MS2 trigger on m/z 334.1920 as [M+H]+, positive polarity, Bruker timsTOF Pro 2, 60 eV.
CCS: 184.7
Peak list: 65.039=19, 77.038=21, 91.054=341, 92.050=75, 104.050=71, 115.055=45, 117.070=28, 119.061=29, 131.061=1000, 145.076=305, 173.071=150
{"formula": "C21H23N3O", "groups": "amide, benzene ring, imidazole", "smiles": "O=C(CCc1nc2ccccc2[nH]1)NCC1(c2ccccc2)CCC1"}
